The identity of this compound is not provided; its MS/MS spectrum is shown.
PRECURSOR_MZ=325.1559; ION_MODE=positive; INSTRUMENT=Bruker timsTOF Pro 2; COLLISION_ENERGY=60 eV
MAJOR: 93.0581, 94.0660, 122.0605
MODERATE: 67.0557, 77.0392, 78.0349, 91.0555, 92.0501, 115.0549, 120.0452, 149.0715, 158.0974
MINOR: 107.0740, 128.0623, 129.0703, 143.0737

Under [M+H]+, neutral M equals 325.1559 - 1.0073 = 324.1486 Da.
We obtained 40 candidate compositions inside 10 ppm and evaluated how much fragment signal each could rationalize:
C16H21FN2O4 +0.3 ppm, 98%
C12H20N8OS +1.7 ppm, 98%
C19H20N2O3 +3.8 ppm, 98%
C14H21ClN6O +6.4 ppm, 98%
C16H24N2O3S -6.6 ppm, 98%
Tie-break: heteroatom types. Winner C19H20N2O3 (+3.8 ppm, RDBE 11); runner-up C16H21FN2O4 needs more element kinds.
Fragment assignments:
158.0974 C11H12N+, loss of C8H9NO3
149.0715 C8H9N2O+, loss of C11H12O2
122.0605 C7H8NO+, loss of C12H13NO2
94.0660 C6H8N+, loss of C13H13NO3
93.0581 C6H7N+, loss of C13H14NO3
92.0501 C6H6N+, loss of C13H15NO3
91.0555 C7H7+, loss of C12H14N2O3
78.0349 C5H4N+, loss of C14H17NO3
77.0392 C6H5+, loss of C13H16N2O3; phenyl
Each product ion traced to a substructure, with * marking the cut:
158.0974 *N1CCC(*)(c2ccccc2)CC1
122.0605 *C(=O)c1ccc(C)nc1
94.0660 *c1ccc(C)nc1
93.0581 *c1ccc(C)nc1
Output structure c1cc(C(=O)N2CCC(C(=O)O)(c3ccccc3)CC2)cnc1C, formula C19H20N2O3.
